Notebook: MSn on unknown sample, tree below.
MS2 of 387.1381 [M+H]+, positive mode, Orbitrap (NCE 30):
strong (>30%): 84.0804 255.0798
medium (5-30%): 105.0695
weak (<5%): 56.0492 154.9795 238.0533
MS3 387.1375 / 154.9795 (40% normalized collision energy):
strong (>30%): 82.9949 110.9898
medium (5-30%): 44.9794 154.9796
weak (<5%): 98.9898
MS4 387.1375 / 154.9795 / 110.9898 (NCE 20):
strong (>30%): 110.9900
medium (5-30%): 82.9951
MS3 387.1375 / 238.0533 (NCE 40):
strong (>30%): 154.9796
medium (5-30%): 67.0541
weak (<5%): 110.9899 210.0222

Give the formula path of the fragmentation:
C20H23N2O4S+, minus C14H20N2O gives C6H3O3S+, minus CO2 gives C5H3OS+
C20H23N2O4S+, minus C9H11NO gives C11H12NO3S+
What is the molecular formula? C20H22N2O4S. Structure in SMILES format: O=C(O)c1ccc(C(=O)NC2CCN(C(=O)CCc3ccccc3)CC2)s1.
